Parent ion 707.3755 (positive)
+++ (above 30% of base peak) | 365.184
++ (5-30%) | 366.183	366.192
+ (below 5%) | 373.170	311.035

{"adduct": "[2M+Na]+", "formula": "C20H26N2O3", "instrument": "Bruker timsTOF Pro 2", "collision_energy": "20/40/60 eV combined", "ccs": "261.1"}
